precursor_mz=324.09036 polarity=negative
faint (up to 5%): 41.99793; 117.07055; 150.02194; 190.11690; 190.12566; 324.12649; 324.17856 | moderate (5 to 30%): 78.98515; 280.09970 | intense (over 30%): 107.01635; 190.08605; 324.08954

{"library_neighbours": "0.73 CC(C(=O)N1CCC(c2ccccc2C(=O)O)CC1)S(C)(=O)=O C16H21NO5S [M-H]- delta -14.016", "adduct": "[M-H]-", "neutral_mass": "325.0984", "formula": "C15H19NO5S", "fragments": "280.09970 C14H18NO3S-, 190.08605 C11H12NO2-, 107.01635 C3H7O2S-", "diagnostic_ions": "41.99793 = cyanate", "smiles": "CC(C(=O)N1CC(C(=O)O)C(c2ccccc2)C1)S(C)(=O)=O", "instrument": "Orbitrap ID-X", "collision_energy": "NCE 20%"}
